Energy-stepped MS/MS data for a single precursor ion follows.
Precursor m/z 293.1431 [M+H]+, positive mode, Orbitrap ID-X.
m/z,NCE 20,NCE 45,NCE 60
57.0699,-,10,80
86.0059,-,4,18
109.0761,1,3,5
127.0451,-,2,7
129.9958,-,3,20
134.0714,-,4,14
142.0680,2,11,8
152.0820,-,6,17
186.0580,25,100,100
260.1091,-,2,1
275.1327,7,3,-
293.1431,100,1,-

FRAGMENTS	152.0820 C7H10N3O+; 142.0680 C7H12NS+; 134.0714 C7H8N3+; 86.0059 C3H4NS+; 57.0699 C4H9+
FORMULA	C14H20N4OS
SMILES	CCc1nn(C)cc1NC(=O)c1csc(C(C)(C)C)n1
NAME	2-tert-butyl-N-(3-ethyl-1-methyl-1H-pyrazol-4-yl)-1,3-thiazole-4-carboxamide
